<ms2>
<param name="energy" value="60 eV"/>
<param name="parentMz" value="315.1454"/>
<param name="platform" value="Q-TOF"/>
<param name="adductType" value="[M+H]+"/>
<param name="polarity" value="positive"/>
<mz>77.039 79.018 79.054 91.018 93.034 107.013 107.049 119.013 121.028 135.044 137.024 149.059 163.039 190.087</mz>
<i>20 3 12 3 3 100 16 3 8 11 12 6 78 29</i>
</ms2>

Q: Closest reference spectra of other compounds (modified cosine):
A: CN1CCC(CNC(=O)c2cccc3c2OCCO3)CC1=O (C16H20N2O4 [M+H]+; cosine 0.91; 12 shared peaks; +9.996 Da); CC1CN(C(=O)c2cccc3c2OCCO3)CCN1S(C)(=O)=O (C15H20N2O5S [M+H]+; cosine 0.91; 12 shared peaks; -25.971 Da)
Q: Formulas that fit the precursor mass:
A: C16H18N4O3 (+0.7 ppm), C11H21F3N4OS (-2.2 ppm), C11H27ClN4S2 (+5.0 ppm), C11H24FN2O5P (-8.2 ppm); 41 CHNOPSFCl formulas within 10 ppm
Q: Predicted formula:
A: C16H18N4O3
Q: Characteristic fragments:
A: 77.039 = phenyl
Q: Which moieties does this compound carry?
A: amide; benzene ring; pyrrolidine
Q: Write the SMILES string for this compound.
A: O=C(c1cccc2c1OCCO2)N1CCCC1Cn1ccnn1
Q: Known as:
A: 1-{[(2S)-1-(2,3-dihydro-1,4-benzodioxine-5-carbonyl)pyrrolidin-2-yl]methyl}-1H-1,2,3-triazole
